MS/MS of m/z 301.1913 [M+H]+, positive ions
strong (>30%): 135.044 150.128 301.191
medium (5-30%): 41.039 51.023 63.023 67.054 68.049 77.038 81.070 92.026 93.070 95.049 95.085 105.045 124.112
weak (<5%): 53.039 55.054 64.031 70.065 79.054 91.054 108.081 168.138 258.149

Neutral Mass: 300.1838
Formula: C18H24N2O2
Smiles: COc1ccccc1C(=O)N1CC(N2CC3CCCC3C2)C1
Instrument: Orbitrap ID-X, MSn scans merged into one pseudo-MS2
Collision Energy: merged NCE 20/30/40/60
